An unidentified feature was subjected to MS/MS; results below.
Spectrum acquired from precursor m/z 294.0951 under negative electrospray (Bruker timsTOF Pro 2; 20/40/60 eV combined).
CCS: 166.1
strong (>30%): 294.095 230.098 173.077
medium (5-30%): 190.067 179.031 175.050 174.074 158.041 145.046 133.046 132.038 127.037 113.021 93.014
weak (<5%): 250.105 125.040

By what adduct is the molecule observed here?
[M-H]-
Neutral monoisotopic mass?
295.1020
Precursor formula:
C15H14F2NO3-
Formula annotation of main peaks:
230.098 C14H13FNO-; 133.046 C9H6F-; 132.038 C9H5F-
The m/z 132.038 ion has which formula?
C9H5F-
The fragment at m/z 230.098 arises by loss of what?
CHFO2
What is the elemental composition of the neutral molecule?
C15H15F2NO3
What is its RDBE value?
8
Which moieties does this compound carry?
carboxylic acid; amide; benzene ring; aryl fluoride
Structure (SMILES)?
c1cc(F)cc(F)c1C1CC1C(=O)N(CC(=O)O)C1CC1
What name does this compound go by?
2-{N-cyclopropyl-1-[2-(2,4-difluorophenyl)cyclopropyl]formamido}acetic acid
